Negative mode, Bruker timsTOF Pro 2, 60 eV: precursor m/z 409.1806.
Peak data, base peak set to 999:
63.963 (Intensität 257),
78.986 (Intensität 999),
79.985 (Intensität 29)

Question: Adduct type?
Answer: [M+HCOO]-
Question: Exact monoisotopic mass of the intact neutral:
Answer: 364.1821
Question: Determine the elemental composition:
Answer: C19H28N2O3S
Question: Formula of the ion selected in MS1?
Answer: C20H29N2O5S-
Question: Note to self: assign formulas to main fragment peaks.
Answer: 78.986 CH3O2S-; 63.963 O2S-
Question: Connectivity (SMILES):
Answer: Cc1ccc(CCC2CCN(C(=O)NC3CCS(=O)(=O)C3)CC2)cc1
